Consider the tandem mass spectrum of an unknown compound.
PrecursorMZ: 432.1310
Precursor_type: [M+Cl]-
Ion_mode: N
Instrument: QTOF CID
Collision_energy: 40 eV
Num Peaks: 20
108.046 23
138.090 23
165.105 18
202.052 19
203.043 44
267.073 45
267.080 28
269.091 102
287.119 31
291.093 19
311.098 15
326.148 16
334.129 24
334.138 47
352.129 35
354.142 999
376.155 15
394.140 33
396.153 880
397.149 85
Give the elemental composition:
C19H22F3N3O3
Functional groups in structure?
amide; benzene ring; piperidine; trifluoromethyl
Candidate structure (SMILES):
CC(=O)Nc1cc(C(=O)N2CCC(NC(=O)C3CC3)CC2)cc(C(F)(F)F)c1
